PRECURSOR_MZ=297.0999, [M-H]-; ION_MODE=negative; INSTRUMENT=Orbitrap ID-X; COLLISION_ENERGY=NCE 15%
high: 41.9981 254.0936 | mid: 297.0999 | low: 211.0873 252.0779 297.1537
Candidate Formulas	C15H14N4O3 (+2.0 ppm), C11H19FO8 (+2.6 ppm), C13H19N2O4P (-3.6 ppm), C12H18ClF3N2O (+4.0 ppm); 19 CHNOPSFCl formulas within 5 ppm
Formula	C15H14N4O3
Rdbe	11
Smiles	NC(=O)c1cccc(C(=O)NC(C(N)=O)c2ccccc2)n1
Name	N2-[carbamoyl(phenyl)methyl]pyridine-2,6-dicarboxamide
